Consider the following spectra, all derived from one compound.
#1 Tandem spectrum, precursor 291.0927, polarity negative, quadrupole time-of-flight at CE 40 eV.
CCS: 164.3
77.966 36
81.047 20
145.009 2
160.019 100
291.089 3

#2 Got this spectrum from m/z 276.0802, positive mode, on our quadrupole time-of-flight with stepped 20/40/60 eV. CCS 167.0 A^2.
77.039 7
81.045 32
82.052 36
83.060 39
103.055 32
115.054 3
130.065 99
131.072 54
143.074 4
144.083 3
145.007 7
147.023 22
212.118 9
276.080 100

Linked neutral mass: 292.1000 from 291.0927 as [M-H]-, 292.0995 from 276.0802 as [M+H-NH3]+
- What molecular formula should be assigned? C13H16N4O2S
- Fragmentation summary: from the [M+H-NH3]+ precursor, 131.072 C9H9N+; 130.065 C9H8N+; 103.055 C8H7+; 83.060 C4H7N2+; 82.052 C4H6N2+
- Suggested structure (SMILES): Cn1cnc(S(=O)(=O)NC2Cc3ccccc3C2N)c1
